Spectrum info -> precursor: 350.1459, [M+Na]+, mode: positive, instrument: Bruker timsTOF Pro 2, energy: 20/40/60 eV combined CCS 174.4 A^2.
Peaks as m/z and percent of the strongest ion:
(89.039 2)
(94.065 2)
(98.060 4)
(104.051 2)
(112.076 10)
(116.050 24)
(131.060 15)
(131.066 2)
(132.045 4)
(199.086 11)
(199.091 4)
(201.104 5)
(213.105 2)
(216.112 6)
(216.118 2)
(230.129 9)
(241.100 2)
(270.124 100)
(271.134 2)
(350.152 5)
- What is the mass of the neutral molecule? 327.1583
- m/z 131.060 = C8H7N2+
- Neutral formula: C18H21N3O3
- IHD? 10
- Structure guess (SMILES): C(=O)(NCc1cccn1C)C1CCCN1C(=O)c1ccccc1O
